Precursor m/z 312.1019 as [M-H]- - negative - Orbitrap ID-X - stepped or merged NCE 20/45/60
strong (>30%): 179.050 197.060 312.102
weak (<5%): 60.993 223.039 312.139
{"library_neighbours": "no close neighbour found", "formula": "C21H15NO2", "fragments": "179.050 C13H7O-", "smiles": "Cc1ccc(NC(=O)c2cccc3c2-c2ccccc2C3=O)cc1"}
